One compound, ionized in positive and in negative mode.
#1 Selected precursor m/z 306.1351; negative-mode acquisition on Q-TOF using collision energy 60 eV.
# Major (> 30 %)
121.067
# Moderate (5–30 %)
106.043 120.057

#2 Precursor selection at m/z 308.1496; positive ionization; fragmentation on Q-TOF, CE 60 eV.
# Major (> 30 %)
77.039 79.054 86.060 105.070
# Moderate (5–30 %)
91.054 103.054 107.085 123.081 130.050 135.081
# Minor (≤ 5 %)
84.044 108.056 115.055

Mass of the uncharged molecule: 307.1424 from 306.1351 as [M-H]-, 307.1423 from 308.1496 as [M+H]+.
Q: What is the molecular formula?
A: C16H21NO5
Q: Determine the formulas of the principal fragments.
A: from the [M+H]+ precursor, 105.070 C8H9+, 103.054 C8H7+, 86.060 C4H8NO+, 79.054 C6H7+, 77.039 C6H5+
Q: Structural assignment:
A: Cc1cc(C)cc(OCCC(=O)N2CCOCC2C(=O)O)c1
